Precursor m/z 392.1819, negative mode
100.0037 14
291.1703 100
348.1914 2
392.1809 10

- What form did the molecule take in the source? [M-H]-
- Formulas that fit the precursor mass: C15H31F4N3S2 (-1.0 ppm), C19H27N3O6 (-2.1 ppm), C17H27ClF3N5 (-3.9 ppm); 40 CHNOPSFCl formulas within 5 ppm
- Candidate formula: C19H27N3O6
- Top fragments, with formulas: 291.1703 C16H23N2O3-; 100.0037 C3H2NO3-
- Class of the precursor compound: Organic acids and derivatives > Carboxylic acids and derivatives > Amino acids, peptides, and analogues
- Please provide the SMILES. N1(C2CCCCC2)C(=O)C(C(=O)NCC(=O)O)C(=O)N(C2CCCCC2)C1=O
- Which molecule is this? Daprodustat
- Instrument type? Orbitrap ID-X
- Which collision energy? NCE 20
